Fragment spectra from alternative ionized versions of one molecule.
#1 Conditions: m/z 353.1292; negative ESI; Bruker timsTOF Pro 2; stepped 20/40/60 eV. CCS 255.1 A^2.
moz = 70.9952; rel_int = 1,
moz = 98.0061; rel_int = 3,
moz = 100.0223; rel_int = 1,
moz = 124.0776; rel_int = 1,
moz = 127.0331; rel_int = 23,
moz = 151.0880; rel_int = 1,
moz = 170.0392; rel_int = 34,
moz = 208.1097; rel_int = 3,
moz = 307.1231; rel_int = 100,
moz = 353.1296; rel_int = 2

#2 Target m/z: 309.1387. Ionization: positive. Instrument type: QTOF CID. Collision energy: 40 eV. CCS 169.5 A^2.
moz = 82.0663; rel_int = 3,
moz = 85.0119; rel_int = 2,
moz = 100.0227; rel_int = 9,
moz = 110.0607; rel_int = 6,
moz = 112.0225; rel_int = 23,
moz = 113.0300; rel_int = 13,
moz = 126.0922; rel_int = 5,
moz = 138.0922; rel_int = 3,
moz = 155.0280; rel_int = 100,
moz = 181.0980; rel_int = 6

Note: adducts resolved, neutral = 308.1310 from 353.1292 as [M+HCOO]-, 308.1314 from 309.1387 as [M+H]+.
{"formula": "C14H20N4O2S", "fragments": "from the [M+H]+ precursor, 181.0980 C9H13N2O2+, 155.0280 C6H7N2OS+, 113.0300 C5H7NS+, 112.0225 C5H6NS+, 100.0227 C4H6NS+", "smiles": "CCc1noc(CC)c1CNC(=O)NCc1scnc1C"}
